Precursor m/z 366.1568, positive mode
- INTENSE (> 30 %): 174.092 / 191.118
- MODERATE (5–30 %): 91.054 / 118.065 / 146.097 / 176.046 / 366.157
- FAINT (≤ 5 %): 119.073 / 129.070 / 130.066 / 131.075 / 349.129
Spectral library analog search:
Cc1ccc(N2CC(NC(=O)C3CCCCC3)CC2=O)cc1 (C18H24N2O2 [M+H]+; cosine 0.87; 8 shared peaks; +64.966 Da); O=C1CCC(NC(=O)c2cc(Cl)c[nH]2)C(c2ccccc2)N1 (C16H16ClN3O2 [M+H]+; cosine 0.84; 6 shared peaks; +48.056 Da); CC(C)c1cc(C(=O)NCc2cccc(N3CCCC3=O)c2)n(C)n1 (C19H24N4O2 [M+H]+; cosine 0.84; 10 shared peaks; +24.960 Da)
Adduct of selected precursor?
[M+H]+
Q: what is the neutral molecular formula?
C19H19N5O3
Which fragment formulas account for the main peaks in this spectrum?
191.118 C11H15N2O+; 174.092 C11H12NO+; 146.097 C10H12N+
Which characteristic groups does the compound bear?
amide, lactam, benzene ring, pyridine, pyrazole
Identify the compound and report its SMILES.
Cn1ncc2c(O)c(C(=O)NCc3cccc(N4CCCC4=O)c3)cnc21
Give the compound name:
4-hydroxy-1-methyl-N-{[3-(2-oxopyrrolidin-1-yl)phenyl]methyl}-1H-pyrazolo[3,4-b]pyridine-5-carboxamide
Instrument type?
Bruker timsTOF Pro 2
Which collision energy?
20/40/60 eV combined
Collision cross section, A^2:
180.8
